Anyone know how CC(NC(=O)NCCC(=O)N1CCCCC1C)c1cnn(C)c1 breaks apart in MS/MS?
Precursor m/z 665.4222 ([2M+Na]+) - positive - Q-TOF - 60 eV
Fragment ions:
193.131;101[C9H18N2NaO+] 219.111;167[C10H16N2NaO2+]
236.139;112 344.207;999[C16H27N5NaO2+]
Collision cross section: 257.4
